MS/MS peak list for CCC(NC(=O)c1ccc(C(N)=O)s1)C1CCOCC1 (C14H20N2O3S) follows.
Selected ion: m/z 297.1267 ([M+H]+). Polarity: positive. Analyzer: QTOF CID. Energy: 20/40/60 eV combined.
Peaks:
> 30 %: [171.0230 / 153.9967 [C6H4NO2S+] / 110.9907 [C5H3OS+] / 297.1272 [C14H21N2O3S+]]
5–30 %: [109.1019 [C8H13+] / 127.1127 [C8H15O+] / 128.0171 [C5H6NOS+] / 211.0537 [C9H11N2O2S+]]
≤ 5 %: [83.0859 [C6H11+] / 82.9955 [C4H3S+] / 85.0112 [C4H5S+]]
CCS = 169.0
